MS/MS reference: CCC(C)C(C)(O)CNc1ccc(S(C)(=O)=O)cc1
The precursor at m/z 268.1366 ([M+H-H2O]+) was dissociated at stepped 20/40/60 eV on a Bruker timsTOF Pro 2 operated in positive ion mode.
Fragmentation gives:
184.043 : 100%, 105.058 : 37%, 268.137 : 24%, 212.074 : 24%, 133.089 : 14%, 132.081 : 12%, 104.050 : 12%, 93.058 : 7%, 186.040 : 6%, 118.065 : 5%, 172.043 : 5%, 117.058 : 4%, 198.059 : 3%, 76.031 : 3%, 77.038 : 3%, 130.066 : 2%, 91.054 : 2%, 121.053 : 2%, 78.046 : 2%
Ion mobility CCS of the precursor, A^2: 171.7
